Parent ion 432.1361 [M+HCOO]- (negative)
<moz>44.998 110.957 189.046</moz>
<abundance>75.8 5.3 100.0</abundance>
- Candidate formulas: C23H18FN3O2 (-1.1 ppm), C13H24F3N5OS2 (+1.2 ppm), C18H18F5N3O (+2.3 ppm), C18H21N5O3S (+3.6 ppm); 52 CHNOPSFCl formulas within 5 ppm
- MolecularFormula: C23H18FN3O2
- Top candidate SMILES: O=C(NCCOc1ccc(-c2ccc(F)cc2)nn1)c1ccc2ccccc2c1
- MS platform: Orbitrap ID-X
- Which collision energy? NCE 15%
